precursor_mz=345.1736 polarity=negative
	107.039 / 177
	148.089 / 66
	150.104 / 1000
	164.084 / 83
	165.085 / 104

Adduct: [M-H]-
Neutral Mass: 346.1805
Formula: C18H23FN4O2
Fragments: 165.085 C9H10FN2-, 150.104 C8H12N3-
Smiles: COC(CNC(=O)N1CCC(c2c[nH]cn2)CC1)c1ccc(F)cc1
Instrument: Bruker timsTOF Pro 2
Collision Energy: 40 eV
Ccs: 190.4
